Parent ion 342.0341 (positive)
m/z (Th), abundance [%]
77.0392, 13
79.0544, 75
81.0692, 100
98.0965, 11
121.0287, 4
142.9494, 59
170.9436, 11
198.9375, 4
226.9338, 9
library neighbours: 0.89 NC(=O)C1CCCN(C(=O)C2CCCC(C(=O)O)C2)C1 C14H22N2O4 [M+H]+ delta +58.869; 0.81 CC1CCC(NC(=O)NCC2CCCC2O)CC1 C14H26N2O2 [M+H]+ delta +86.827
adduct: [M+H]+
formula: C14H16BrNO4
rdbe: 7
smiles: O=C(O)c1cc(Br)cc(C(=O)NCC2CCCC2O)c1
name: 3-bromo-5-({[(1S,2S)-2-hydroxycyclopentyl]methyl}carbamoyl)benzoic acid
instrument: Bruker timsTOF Pro 2
collision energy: 60 eV
ccs: 181.0
